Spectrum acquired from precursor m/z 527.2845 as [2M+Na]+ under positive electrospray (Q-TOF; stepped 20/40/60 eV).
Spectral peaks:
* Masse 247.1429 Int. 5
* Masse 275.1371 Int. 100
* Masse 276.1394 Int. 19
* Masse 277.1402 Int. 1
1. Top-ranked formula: C13H20N2O3
2. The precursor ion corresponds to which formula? C26H40N4NaO6+
3. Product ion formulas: 275.1371 C13H20N2NaO3+; 247.1429 C12H20N2NaO2+
4. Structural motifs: amide; lactam; alcohol; alkyne
5. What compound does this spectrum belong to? N-(but-2-yn-1-yl)-2-(3-hydroxy-2-oxoazepan-1-yl)-N-methylacetamide
6. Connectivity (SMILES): CC#CCN(C)C(=O)CN1CCCCC(O)C1=O
